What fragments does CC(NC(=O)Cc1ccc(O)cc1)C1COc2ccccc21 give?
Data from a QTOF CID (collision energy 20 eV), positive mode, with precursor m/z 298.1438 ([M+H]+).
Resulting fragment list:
91.0547:10[C7H7+] 107.0497:15[C7H7O+] 119.0860:4[C9H11+] 147.0808:100[C10H11O+] 152.0711:3[C8H10NO2+] 164.1074:34[C10H14NO+] 298.1439:20[C18H20NO3+]
